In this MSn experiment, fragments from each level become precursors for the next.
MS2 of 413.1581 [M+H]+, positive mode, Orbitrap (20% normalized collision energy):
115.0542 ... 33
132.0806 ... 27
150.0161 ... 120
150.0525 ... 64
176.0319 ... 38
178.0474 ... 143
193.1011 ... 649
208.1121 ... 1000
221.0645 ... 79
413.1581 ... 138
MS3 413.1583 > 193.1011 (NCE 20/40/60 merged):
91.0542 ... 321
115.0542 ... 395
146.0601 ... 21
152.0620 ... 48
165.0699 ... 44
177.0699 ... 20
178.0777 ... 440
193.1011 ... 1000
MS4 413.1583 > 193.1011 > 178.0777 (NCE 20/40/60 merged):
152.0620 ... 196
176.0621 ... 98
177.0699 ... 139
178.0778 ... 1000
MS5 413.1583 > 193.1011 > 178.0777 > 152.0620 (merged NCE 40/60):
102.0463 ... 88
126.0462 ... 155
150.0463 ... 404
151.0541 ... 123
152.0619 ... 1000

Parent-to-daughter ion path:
C22H20F3N4O+ -(C7H7F3N4O)-> C15H13+ -(CH3)-> C14H10+ -(C2H2)-> C12H8+
{"formula": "C22H19F3N4O", "smiles": "O=C(c1nnn(C2CC2)c1C(F)(F)F)N1Cc2ccccc2C(c2ccccc2)C1"}
